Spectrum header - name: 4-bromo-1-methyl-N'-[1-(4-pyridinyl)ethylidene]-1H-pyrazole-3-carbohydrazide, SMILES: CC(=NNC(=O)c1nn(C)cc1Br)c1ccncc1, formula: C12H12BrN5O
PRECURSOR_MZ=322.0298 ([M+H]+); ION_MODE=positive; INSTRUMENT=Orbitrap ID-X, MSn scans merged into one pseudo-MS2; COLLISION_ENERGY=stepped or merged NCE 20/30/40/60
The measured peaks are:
51.023,11
53.026,9
79.041,9 [C5H5N+]
80.037,31 [C4H4N2+]
93.057,10
106.065,9
107.060,11 [C6H7N2+]
119.060,13 [C7H7N2+]
137.071,25
186.950,100 [C5H4BrN2O+]
204.961,22
322.030,68 [C12H13BrN5O+]
